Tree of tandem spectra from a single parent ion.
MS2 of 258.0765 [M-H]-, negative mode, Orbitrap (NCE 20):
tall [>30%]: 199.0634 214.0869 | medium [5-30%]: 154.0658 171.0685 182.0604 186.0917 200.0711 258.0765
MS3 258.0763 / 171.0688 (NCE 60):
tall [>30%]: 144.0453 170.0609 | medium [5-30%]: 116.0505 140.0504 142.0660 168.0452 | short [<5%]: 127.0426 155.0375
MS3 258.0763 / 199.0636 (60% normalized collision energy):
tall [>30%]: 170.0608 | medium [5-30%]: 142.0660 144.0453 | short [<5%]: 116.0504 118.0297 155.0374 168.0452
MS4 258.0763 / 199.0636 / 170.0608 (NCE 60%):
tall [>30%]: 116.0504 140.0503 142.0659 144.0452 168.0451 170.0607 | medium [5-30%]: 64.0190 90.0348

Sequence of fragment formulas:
C14H12NO4-, minus C3H3O3 gives C11H9NO-
C14H12NO4-, minus C2H3O2 gives C12H9NO2-, minus CHO gives C11H8NO-
{"formula": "C14H13NO4", "smiles": "COc1ccc(C)cc1-n1cc(C(=O)O)ccc1=O"}
